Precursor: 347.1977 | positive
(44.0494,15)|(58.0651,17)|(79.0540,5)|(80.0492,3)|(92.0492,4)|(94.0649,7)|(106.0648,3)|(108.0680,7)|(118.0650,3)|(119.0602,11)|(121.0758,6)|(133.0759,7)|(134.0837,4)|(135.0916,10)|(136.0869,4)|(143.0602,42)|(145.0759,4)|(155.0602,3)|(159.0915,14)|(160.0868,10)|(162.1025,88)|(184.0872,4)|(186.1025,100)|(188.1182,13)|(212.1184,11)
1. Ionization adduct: [M+H]+
2. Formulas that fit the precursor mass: C20H22N6 (-0.5 ppm), C22H25F3 (-1.2 ppm), C12H26N8O2S (+1.4 ppm), C19H32ClFS (+2.0 ppm); 20 CHNOPSFCl formulas within 5 ppm
3. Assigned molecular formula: C20H22N6
4. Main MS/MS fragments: 188.1182 C11H14N3+, 186.1025 C11H12N3+, 162.1025 C9H12N3+, 159.0915 C10H11N2+, 143.0602 C9H7N2+, 119.0602 C7H7N2+, 58.0651 C3H8N+, 44.0494 C2H6N+
5. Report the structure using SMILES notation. Cc1nc2ccccc2nc1N1CCN(c2ccc(C3CC3)nn2)CC1
6. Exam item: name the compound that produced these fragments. 2-[4-(6-Cyclopropylpyridazin-3-yl)piperazin-1-yl]-3-methylquinoxaline
7. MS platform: Orbitrap ID-X
8. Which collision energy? 60% (normalized)
